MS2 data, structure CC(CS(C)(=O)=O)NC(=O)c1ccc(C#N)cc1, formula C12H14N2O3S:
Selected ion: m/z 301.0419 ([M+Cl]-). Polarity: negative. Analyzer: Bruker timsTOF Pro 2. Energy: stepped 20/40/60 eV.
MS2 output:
# large
78.9860 [CH3O2S-] / 265.0655 [C12H13N2O3S-]
# medium
63.9649 / 77.9774 / 93.0024 [C2H5O2S-]
CCS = 165.5
